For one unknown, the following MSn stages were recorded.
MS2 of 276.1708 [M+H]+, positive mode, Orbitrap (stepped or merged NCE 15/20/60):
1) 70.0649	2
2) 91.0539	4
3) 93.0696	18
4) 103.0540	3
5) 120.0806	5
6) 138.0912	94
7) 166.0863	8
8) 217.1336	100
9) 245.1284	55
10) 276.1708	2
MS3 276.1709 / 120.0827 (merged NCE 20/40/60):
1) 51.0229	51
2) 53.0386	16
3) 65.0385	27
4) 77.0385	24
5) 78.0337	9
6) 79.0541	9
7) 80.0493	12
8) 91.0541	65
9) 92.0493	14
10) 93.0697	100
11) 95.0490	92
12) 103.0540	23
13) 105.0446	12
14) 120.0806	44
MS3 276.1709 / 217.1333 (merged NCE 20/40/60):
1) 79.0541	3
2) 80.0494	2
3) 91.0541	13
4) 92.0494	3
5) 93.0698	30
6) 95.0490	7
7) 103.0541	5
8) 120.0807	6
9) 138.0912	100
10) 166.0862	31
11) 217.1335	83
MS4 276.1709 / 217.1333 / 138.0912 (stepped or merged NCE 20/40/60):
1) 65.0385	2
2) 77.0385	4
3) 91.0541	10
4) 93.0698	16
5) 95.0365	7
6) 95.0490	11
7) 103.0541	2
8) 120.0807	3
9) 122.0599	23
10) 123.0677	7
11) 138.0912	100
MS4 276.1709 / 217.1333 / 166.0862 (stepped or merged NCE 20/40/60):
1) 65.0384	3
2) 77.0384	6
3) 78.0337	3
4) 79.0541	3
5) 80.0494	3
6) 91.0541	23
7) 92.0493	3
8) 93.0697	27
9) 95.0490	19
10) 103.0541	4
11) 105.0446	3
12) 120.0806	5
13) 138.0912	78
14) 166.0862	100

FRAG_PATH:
C15H22N3O2+, minus C2H5NO gives C13H17N2O+
Identify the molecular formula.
C15H21N3O2
SMILES:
CNC(=O)C1CCCN1C(=O)c1ccc(C(C)C)cn1
